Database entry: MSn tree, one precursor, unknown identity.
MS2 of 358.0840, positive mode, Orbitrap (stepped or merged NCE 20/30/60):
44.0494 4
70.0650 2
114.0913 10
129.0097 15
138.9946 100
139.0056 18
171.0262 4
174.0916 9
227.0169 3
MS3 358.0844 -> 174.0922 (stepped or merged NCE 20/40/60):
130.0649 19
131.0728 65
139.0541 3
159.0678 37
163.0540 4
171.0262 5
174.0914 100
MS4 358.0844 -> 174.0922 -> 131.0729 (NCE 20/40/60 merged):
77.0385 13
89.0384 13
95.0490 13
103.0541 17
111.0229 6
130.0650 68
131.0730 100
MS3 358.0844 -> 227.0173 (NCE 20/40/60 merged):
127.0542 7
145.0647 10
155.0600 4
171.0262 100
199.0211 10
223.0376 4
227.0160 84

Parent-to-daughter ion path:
C19H17ClNO4+ -(C8H5ClO3)-> C11H12NO+ -(C2H3O)-> C9H9N+
adduct: [M+H]+
formula: C19H16ClNO4
smiles: COc1ccc2c(c1)c(CC(=O)O)c(C)n2C(=O)c1ccc(Cl)cc1
name: indomethacin
reported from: Penicillium purpurogenum, Penicillium chrysogenum
